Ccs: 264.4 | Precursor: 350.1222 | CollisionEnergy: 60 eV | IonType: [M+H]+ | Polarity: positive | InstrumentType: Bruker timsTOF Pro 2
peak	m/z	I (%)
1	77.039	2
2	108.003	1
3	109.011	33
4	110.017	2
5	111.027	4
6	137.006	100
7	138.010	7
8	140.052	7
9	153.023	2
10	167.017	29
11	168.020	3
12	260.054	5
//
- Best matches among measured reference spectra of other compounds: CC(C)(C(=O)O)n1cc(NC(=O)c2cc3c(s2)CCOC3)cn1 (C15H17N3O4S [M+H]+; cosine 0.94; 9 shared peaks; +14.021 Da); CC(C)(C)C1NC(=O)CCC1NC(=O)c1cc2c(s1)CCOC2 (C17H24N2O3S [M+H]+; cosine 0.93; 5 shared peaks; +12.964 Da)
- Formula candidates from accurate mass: C18H20FNO3S (+0.4 ppm), C10H22ClF2N5O2S (-0.4 ppm), C12H22F3NO5S (-6.2 ppm), C9H19F3N5O4P (+6.4 ppm); 77 CHNOPSFCl formulas within 10 ppm
- Empirical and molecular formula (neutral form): C18H20FNO3S
- Precursor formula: C18H21FNO3S+
- What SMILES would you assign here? COc1ccc(N(C(=O)c2cc3c(s2)CCOC3)C(C)C)cc1F
- Chemical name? N-(3-fluoro-4-methoxyphenyl)-N-(propan-2-yl)-4H,6H,7H-thieno[3,2-c]pyran-2-carboxamide
